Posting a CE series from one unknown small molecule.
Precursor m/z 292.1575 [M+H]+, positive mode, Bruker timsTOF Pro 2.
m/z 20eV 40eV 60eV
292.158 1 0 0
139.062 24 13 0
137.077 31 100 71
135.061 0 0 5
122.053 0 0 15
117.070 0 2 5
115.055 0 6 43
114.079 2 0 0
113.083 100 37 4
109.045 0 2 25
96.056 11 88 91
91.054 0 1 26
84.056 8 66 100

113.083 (C4H9N4+) rules the low-energy spectrum, and 84.056 (C3H6N3+) rules the high-energy one.
Note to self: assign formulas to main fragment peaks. 139.062 C5H7N4O+, 137.077 C9H10F+, 122.053 C8H7F+, 115.055 C9H7+, 113.083 C4H9N4+, 109.045 C7H6F+, 96.056 C4H6N3+, 91.054 C7H7+. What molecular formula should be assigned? C14H18FN5O. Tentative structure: Cc1cc(CNC(=O)NCc2ncnn2C)cc(C)c1F.
